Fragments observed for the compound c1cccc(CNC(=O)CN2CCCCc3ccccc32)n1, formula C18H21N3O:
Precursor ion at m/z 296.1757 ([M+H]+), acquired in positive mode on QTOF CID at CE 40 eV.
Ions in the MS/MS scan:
91.055,2%(C7H7+) 118.066,15%(C8H8N+) 130.066,6%(C9H8N+) 131.073,7%(C9H9N+) 132.081,14%(C9H10N+) 144.081,6%(C10H10N+) 145.089,10%(C10H11N+) 160.113,100%(C11H14N+)
